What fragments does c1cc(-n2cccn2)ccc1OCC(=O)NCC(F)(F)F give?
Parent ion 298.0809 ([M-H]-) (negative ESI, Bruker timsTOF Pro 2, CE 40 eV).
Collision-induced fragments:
low abundance [0-5%] at m/z 118.030; 182.073.
less abundant [5-30%] at m/z 68.996; 158.049; 200.063.
abundant [30-100%] at m/z 159.057.
